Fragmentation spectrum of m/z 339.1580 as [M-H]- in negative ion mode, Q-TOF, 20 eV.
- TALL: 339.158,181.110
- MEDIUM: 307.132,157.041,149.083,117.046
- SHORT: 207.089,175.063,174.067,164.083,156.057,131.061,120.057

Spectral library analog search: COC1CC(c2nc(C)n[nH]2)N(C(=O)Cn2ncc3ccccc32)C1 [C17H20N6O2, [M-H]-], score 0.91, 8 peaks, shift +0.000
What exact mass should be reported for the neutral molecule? 340.1648
Formula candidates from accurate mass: C17H20N6O2 (+1.5 ppm), C9H21F5N6O2 (+1.9 ppm), C22H22F2O (+4.1 ppm), C19H29ClOS (+7.4 ppm); 49 CHNOPSFCl formulas within 10 ppm
What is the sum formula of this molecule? C17H20N6O2
Q: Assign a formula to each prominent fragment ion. 307.132 C16H15N6O-, 181.110 C8H13N4O-, 175.063 C8H7N4O-, 157.041 C9H5N2O-, 149.083 C7H9N4-, 117.046 C7H5N2-
Which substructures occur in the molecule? amide, methoxy, benzene ring, pyrrolidine, pyrazole
What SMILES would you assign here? C1C(OC)CC(c2nc(C)n[nH]2)N1C(=O)Cn1cc2ccccc2n1
Name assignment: 2-(2H-indazol-2-yl)-1-[(2S,4R)-4-methoxy-2-(3-methyl-1H-1,2,4-triazol-5-yl)pyrrolidin-1-yl]ethan-1-one
